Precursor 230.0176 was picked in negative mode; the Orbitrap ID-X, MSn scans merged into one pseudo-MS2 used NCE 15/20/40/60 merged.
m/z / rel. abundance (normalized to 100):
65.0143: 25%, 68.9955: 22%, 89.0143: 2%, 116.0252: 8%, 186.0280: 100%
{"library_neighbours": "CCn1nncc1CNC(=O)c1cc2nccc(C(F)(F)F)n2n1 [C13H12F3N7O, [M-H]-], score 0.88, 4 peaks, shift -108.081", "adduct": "[M-H]-", "candidate_formulas": "C6H9N5OS2 (+0.1 ppm), C6H15ClNO2PS (-0.4 ppm), C13H7ClFN (-1.0 ppm), C5H11ClFN3O2S (+1.8 ppm), C8H4F3N3O2 (-3.0 ppm); 7 CHNOPSFCl formulas within 5 ppm", "formula": "C8H4F3N3O2", "fragments": "186.0280 C7H3F3N3-; 116.0252 C6H2N3-; 68.9955 CF3-", "name": "7-(trifluoromethyl)pyrazolo[1,5-a]pyrimidine-2-carboxylic acid", "smiles": "O=C(O)c1cc2nccc(C(F)(F)F)n2n1"}
